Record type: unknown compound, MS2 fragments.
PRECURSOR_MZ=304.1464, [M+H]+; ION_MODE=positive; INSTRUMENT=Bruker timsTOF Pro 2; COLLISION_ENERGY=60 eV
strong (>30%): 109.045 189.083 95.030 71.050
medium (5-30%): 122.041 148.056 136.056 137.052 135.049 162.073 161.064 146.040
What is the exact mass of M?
303.1383
Molecular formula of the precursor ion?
C16H19FN3O2+
Give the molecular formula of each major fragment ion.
189.083 C11H10FN2+; 146.040 C9H5FN+; 109.045 C7H6F+; 95.030 C6H4F+; 71.050 C4H7O+
State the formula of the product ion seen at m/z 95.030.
C6H4F+
Which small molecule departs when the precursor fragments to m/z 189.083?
C5H9NO2
Which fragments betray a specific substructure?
109.045 = fluorobenzyl
Molecular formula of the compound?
C16H18FN3O2
Unsaturation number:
9
List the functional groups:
amide, benzene ring, pyrazole, aryl fluoride
Assigned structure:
O=C(NCCc1ccn(-c2ccc(F)cc2)n1)C1CCCO1
Title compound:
N-{2-[1-(4-fluorophenyl)-1H-pyrazol-3-yl]ethyl}oxolane-2-carboxamide
